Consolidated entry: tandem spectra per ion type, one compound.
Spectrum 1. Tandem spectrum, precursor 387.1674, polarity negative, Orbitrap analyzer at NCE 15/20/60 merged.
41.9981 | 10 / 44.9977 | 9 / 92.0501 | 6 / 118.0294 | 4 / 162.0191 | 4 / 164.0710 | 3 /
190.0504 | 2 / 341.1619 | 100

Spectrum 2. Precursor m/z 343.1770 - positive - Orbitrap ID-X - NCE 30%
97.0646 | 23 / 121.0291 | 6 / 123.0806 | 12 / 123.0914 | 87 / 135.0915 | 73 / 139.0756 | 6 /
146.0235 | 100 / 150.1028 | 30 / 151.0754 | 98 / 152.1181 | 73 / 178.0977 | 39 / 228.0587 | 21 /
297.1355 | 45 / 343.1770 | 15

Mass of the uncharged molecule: 342.1692 from 387.1674 as [M+HCOO]-; 342.1697 from 343.1770 as [M+H]+.
Formula: C18H22N4O3
Fragments: from the [M+HCOO]- precursor, 341.1619 C18H21N4O3-, 162.0191 C8H4NO3-, 92.0501 C6H6N-, 44.9977 CHO2-, 41.9981 CNO-
Smiles: CCOC(=O)c1ccc(NC(=O)N2CCC(c3cnn(C)c3)C2)cc1
